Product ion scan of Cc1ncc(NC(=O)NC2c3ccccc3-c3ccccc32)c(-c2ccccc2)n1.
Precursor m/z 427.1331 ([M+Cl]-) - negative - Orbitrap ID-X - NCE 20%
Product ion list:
184.0872[41](C11H10N3-) 206.0602[22](C14H8NO-) 367.1163[11] 391.1549[100](C25H19N4O-)
